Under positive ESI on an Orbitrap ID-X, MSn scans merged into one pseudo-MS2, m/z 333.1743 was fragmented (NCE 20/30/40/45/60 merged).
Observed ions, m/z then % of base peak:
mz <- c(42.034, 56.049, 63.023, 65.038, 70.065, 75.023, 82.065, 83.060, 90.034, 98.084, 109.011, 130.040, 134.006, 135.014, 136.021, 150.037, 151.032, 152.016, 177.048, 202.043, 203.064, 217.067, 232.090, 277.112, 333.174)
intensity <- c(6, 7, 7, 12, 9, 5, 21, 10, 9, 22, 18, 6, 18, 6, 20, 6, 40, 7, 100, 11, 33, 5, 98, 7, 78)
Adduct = [M+H]+
Formula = C17H24N4OS
Fragments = 232.090 C12H14N3S+, 203.064 C11H11N2S+, 177.048 C9H9N2S+, 151.032 C7H7N2S+, 136.021 C7H6NS+, 134.006 C7H4NS+, 98.084 C5H10N2+, 82.065 C5H8N+
Smiles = CC(C)(C)NC(=O)CN1CCN(c2nsc3ccccc23)CC1
Name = 2-[4-(1,2-benzothiazol-3-yl)piperazin-1-yl]-N-tert-butylacetamide
